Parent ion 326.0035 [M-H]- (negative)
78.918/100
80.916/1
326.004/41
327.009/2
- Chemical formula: C13H14BrNO4
- Major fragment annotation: 78.918 Br-
- Enter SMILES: COc1ccc(Br)c(C(=O)N(CC(=O)O)C2CC2)c1
- State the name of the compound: 2-[1-(2-bromo-5-methoxyphenyl)-N-cyclopropylformamido]acetic acid
- MS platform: Bruker timsTOF Pro 2
- Energy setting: 20/40/60 eV combined
- Collision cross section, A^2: 162.2
